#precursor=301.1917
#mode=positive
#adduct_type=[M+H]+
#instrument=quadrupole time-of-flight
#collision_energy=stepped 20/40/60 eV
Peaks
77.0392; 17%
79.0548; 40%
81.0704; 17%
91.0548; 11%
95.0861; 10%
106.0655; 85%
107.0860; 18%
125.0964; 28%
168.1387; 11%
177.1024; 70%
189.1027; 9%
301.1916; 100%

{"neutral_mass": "300.1838", "formula": "C18H24N2O2", "fragments": "177.1024 C10H13N2O+, 125.0964 C8H13O+, 107.0860 C8H11+, 106.0655 C7H8N+, 79.0548 C6H7+", "smiles": "O=C1C(NC2CCCC3OCCC23)CCN1c1ccccc1"}
